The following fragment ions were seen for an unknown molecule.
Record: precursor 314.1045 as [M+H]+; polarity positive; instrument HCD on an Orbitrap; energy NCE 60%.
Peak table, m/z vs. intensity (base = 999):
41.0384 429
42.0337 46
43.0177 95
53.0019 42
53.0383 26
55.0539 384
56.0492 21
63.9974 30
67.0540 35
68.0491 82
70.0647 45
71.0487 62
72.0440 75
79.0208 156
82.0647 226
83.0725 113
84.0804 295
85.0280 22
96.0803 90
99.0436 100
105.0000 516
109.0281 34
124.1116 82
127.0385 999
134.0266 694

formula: C14H19NO5S
smiles: Cc1cc(OC2CCN(S(=O)(=O)C3CC3)CC2)cc(=O)o1
